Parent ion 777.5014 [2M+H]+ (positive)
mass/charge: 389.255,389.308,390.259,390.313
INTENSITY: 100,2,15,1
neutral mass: 388.2474
formula: C21H32N4O3
rdbe: 8
instrument: Bruker timsTOF Pro 2
collision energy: 20 eV
ccs: 282.5
